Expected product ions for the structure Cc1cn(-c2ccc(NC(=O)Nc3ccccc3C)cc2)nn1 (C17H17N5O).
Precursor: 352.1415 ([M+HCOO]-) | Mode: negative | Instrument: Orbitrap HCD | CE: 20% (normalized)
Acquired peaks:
(173.0834, 100); (306.1355, 5); (130.0539, 3)
